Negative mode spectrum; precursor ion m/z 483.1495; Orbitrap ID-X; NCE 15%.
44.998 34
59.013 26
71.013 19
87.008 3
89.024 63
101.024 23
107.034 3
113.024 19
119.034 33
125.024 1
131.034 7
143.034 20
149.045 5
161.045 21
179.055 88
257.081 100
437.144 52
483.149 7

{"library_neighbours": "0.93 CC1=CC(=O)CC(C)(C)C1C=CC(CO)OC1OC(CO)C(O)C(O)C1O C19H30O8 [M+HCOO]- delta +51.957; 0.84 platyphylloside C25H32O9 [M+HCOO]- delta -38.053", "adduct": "[M+HCOO]-", "candidate_formulas": "C15H22ClF3N8O2 (+1.5 ppm), C21H26O10 (-3.0 ppm), C17H21F2N8O2P (+4.5 ppm); 123 CHNOPSFCl formulas within 5 ppm", "formula": "C21H26O10", "precursor_ion": "C22H27O12-", "fragments": "437.144 C21H25O10-; 257.081 C15H13O4-; 179.055 C6H11O6-; 89.024 C3H5O3-; 44.998 CHO2-", "neutral_losses": "CH2O2 (formic acid from the adduct) to 437.144", "diagnostic_ions": "113.024 = hexuronic-acid or hexose ring fragment, 59.013 = acetate or sugar cross-ring ion", "rdbe": "9", "class": "Benzopyrans", "np_class": "Polyketides / Chromanes", "smiles": "Cc1cc(=O)c2c(O)c3c(cc2o1)OC(C)(C)C(OC1OC(CO)C(O)C(O)C1O)C3", "name": "sec-o-Glucosylhamaudol", "reported_from": "Saposhnikovia divaricata, Angelica japonica and others"}
